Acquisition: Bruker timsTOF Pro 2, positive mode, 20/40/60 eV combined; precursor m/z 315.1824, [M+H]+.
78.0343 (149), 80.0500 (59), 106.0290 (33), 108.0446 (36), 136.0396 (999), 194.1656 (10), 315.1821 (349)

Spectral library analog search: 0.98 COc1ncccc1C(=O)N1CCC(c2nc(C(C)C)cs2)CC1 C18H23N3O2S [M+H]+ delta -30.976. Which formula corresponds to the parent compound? C17H22N4O2. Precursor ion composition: C17H23N4O2+. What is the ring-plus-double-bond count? 9. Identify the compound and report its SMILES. CCn1cc(C2CCN(C(=O)c3cccnc3OC)CC2)cn1.
